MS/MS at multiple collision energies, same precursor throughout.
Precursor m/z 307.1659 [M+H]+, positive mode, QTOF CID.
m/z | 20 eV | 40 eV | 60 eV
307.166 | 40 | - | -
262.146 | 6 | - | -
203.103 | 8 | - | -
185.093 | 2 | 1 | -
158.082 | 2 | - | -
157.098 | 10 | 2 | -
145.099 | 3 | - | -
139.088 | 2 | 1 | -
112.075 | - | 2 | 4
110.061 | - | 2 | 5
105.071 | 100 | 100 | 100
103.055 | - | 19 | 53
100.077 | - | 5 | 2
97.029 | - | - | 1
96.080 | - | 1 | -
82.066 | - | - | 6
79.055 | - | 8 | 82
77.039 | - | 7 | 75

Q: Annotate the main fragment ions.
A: 105.071 C8H9+; 103.055 C8H7+; 79.055 C6H7+; 77.039 C6H5+
Q: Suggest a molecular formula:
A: C16H22N2O4
Q: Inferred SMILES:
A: NC(=O)C1(O)CCCN(C(=O)COCCc2ccccc2)C1
